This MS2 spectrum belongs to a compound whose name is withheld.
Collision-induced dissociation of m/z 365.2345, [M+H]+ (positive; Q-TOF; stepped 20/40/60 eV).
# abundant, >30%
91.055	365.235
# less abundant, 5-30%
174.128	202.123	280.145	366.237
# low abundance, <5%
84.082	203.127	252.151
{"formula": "C22H28N4O", "name": "N-{[4-(piperidine-1-carbonyl)phenyl]methyl}-5H,6H,7H,8H,9H-cyclohepta[d]pyrimidin-4-amine", "smiles": "C1CCCCN1C(=O)c1ccc(CNc2ncnc3c2CCCCC3)cc1"}
